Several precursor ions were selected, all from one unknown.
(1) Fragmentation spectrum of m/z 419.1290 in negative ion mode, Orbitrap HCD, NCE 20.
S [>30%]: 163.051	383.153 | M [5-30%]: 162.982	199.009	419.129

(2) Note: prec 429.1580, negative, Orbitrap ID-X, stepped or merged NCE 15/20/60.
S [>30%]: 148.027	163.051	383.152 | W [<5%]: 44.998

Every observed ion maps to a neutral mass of 384.1596 from 419.1290 as [M+Cl]-, 384.1598 from 429.1580 as [M+HCOO]-.
Formula	C20H21FN4O3
Fragments	from the [M+HCOO]- precursor, 383.152 C20H20FN4O3-, 163.051 C8H7N2O2-, 148.027 C7H4N2O2-
Smiles	Cn1c(=O)oc2cc(NC(=O)NCC3CCN(c4ccc(F)cc4)C3)ccc21
